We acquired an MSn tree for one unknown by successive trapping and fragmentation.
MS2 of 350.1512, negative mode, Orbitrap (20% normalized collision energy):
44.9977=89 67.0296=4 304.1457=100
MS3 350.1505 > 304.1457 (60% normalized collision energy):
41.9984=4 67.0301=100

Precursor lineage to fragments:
C20H20N3O3- -(CH2O2)-> C19H18N3O-
Give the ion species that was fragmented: [M+HCOO]-
Predicted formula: C19H19N3O
Name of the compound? N-[3-(1H-imidazol-1-yl)propyl][1,1'-biphenyl]-4-carboxamide
Structure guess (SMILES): O=C(NCCCn1ccnc1)c1ccc(-c2ccccc2)cc1
